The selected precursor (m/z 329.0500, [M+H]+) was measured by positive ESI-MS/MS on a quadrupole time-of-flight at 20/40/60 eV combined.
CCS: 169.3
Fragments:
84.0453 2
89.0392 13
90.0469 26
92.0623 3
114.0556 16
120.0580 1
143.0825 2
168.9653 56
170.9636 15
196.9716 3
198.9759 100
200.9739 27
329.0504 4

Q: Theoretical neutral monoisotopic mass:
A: 328.0423
Q: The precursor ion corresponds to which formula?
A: C13H18BrN2O3+
Q: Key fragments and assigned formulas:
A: 198.9759 C8H8BrO+, 168.9653 C7H6Br+, 90.0469 C7H6+
Q: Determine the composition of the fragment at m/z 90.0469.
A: C7H6+
Q: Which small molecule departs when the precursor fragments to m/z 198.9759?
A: C5H10N2O2
Q: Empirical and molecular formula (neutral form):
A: C13H17BrN2O3
Q: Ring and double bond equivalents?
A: 6
Q: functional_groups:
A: alcohol; methoxy; urea; benzene ring; aryl bromide
Q: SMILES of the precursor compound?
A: C1(CO)CN(C(=O)NCc2ccc(Br)cc2OC)C1
Q: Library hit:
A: N-[(4-bromo-2-methoxyphenyl)methyl]-3-(hydroxymethyl)azetidine-1-carboxamide
